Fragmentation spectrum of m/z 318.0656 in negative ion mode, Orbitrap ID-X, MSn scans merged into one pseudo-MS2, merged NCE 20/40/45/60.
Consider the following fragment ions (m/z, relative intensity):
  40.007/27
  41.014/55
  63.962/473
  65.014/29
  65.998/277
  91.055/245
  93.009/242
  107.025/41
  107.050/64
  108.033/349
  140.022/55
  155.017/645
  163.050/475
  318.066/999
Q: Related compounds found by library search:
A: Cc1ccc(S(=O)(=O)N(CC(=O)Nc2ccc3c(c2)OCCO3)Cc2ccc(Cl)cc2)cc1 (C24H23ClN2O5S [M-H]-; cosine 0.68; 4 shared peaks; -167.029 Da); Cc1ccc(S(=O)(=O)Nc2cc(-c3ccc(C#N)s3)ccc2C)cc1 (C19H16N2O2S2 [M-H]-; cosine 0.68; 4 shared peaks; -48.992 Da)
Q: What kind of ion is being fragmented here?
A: [M-H]-
Q: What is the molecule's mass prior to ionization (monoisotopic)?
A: 319.0739
Q: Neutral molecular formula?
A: C13H13N5O3S
Q: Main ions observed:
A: 163.050 C6H5N5O-, 155.017 C7H7O2S-, 91.055 C7H7-, 63.962 O2S-
Q: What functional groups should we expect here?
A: sulfonamide; benzene ring; pyrimidine
Q: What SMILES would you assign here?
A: O=S(=O)(Nc1nc2nc(C)cc(=O)n2[nH]1)c1ccc(C)cc1
